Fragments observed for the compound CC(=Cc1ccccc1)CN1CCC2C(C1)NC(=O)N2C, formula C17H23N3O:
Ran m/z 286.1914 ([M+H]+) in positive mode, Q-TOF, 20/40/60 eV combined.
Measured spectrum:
mz: 91.055 115.055 116.062 129.070 131.086 156.114 286.192
relative abundance: 0.499 0.060 0.104 0.071 1.000 0.041 0.024
assignment: [C7H7+] [C9H7+] [C9H8+] [C10H9+] [C10H11+] [C7H14N3O+] [C17H24N3O+]
